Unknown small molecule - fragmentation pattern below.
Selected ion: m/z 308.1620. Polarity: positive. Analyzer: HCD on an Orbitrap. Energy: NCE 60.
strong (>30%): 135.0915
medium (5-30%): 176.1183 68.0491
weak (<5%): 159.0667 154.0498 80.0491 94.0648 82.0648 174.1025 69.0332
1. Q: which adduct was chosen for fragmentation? [M+H]+
2. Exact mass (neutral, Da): 307.1545
3. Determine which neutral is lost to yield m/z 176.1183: C6H4N4
4. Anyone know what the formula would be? C16H17N7
5. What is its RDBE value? 12
6. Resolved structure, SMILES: CN(c1ccnc(C2CC2)n1)C1CN(c2nccnc2C#N)C1
